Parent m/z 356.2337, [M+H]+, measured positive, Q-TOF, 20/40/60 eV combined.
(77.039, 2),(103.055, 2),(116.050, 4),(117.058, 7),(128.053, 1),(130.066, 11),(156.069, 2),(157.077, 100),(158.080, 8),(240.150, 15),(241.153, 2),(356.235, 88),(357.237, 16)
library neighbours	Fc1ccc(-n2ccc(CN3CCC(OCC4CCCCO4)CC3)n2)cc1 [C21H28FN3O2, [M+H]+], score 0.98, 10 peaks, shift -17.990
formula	C21H29N3O2
precursor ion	C21H30N3O2+
groups	tertiary amine, benzene ring, piperidine, pyrazole
smiles	c1ccc(-n2ccc(CN3CCC(OCC4CCCCO4)CC3)n2)cc1
